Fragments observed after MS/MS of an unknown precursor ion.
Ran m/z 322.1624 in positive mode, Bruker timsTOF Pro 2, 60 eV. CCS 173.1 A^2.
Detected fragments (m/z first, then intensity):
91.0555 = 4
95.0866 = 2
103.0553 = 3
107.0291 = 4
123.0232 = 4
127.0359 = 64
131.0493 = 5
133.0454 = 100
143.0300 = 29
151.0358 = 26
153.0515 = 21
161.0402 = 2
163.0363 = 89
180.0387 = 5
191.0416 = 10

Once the [M+H]+ adduct is accounted for, M = 322.1624 - 1.0073 = 321.1551 Da.
10 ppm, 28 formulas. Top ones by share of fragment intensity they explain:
C13H27N3O2S2 +2.0 ppm, 56%
C9H23F3N5O2P +3.0 ppm, 63%
C18H21F2NO2 +3.4 ppm, 96%
C12H23N3O7 +4.7 ppm, 64%
C21H20FNO +6.9 ppm, 43%
C12H23N3O7 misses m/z 107.0291; C18H21F2NO2 gets it as C7H4F+.
Given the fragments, C18H21F2NO2 is the most plausible formula (+3.4 ppm; RDBE 8).
Explaining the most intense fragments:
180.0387 C10H6F2O+, loss of C8H16NO
163.0363 C10H5F2+, loss of C8H17NO2
153.0515 C9H7F2+, loss of C9H15NO2
151.0358 C9H5F2+, loss of C9H17NO2
127.0359 C7H5F2+, loss of C11H17NO2
Fragmentation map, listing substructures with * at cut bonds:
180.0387 *C(=O)C1CC1c1cccc(F)c1F
153.0515 *C1CC1c1cccc(F)c1F
151.0358 *C1CC1c1cccc(F)c1F
127.0359 *C(*)c1cccc(F)c1F
Best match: CC1(C)C(NC(=O)C2CC2c2cccc(F)c2F)C2CCOC21 [C18H21F2NO2]
